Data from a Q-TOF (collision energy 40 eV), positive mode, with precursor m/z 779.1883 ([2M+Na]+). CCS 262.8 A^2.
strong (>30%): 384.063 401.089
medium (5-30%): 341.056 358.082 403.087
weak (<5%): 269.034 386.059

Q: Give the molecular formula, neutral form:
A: C16H18N4O5S
Q: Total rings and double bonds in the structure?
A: 10
